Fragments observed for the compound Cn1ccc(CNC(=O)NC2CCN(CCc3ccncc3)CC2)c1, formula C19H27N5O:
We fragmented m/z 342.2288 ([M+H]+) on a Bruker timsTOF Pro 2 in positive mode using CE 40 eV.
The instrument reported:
peakList:
  70.066: 27  # C4H8N+
  94.066: 100  # C6H8N+
  105.070: 8
  106.065: 9  # C7H8N+
  113.108: 11  # C6H13N2+
  135.092: 6  # C8H11N2+
  139.088: 15  # C7H11N2O+
  232.145: 24  # C13H18N3O+
